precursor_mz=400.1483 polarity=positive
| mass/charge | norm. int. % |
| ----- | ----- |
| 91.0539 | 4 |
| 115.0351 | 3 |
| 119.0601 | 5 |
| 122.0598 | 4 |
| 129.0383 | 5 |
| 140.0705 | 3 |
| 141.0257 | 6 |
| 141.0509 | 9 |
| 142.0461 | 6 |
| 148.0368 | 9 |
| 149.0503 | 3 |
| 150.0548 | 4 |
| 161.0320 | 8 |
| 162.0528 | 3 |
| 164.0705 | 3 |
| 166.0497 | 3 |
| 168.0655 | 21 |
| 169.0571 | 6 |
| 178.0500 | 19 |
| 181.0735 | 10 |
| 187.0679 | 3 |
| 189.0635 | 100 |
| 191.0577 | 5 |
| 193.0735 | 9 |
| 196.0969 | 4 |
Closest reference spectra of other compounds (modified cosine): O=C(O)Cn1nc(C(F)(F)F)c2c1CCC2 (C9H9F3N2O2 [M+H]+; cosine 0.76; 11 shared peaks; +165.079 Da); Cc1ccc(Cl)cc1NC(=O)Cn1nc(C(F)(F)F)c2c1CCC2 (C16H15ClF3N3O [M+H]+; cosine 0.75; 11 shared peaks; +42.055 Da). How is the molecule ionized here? [M+H]+. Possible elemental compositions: C18H20F3N3O4 (+1.1 ppm), C15H21F4N3O5 (-1.8 ppm), C12H22FN5O9 (+2.2 ppm); 62 CHNOPSFCl formulas within 5 ppm. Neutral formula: C18H20F3N3O4. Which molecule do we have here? 2-[3-(trifluoromethyl)-5,6-dihydrocyclopenta[c]pyrazol-1(4H)-yl]-N-(3,4,5-trimethoxyphenyl)acetamide. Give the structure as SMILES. O(C)c1cc(NC(=O)Cn2nc(C(F)(F)F)c3c2CCC3)cc(OC)c1OC. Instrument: Orbitrap ID-X. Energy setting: NCE 60%.
